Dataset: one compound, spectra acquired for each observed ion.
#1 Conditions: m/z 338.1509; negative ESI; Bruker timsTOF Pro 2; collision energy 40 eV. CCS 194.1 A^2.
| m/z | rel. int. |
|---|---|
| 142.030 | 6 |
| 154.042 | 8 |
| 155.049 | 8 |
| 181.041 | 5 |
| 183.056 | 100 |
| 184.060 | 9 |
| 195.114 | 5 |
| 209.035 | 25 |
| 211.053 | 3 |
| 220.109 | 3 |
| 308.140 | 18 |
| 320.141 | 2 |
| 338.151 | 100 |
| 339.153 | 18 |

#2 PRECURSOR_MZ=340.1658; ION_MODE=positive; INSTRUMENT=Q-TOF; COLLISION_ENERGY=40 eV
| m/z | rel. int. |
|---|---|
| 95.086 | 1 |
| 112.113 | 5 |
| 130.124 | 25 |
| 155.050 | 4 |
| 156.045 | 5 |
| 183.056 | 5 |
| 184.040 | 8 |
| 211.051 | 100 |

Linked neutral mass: 339.1582 from 338.1509 as [M-H]-; 339.1585 from 340.1658 as [M+H]+
formula	C19H21N3O3
fragments	from the [M+H]+ precursor, 211.051 C12H7N2O2+, 183.056 C11H7N2O+, 130.124 C7H16NO+, 112.113 C7H14N+
smiles	O=C(c1c[nH]nc1-c1cc2ccccc2o1)N1CCCCC(CO)C1
